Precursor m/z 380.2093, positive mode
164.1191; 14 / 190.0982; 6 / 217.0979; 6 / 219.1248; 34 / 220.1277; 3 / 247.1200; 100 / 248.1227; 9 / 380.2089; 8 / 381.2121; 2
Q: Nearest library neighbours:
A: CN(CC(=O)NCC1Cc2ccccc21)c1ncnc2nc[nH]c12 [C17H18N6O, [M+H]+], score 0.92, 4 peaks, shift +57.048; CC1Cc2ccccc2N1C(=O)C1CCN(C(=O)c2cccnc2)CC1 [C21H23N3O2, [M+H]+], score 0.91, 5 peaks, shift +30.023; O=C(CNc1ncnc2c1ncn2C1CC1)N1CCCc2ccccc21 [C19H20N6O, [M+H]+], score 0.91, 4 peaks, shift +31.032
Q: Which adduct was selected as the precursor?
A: [M+H]+
Q: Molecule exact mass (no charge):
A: 379.2008
Q: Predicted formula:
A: C21H25N5O2
Q: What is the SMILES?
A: O=C(NCC(=O)N1CCCc2ccccc21)N1CCN(c2ccccn2)CC1
Q: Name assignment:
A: N-[2-oxo-2-(1,2,3,4-tetrahydroquinolin-1-yl)ethyl]-4-(pyridin-2-yl)piperazine-1-carboxamide
Q: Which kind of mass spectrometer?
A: Bruker timsTOF Pro 2
Q: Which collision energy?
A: 20 eV
Q: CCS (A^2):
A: 183.3
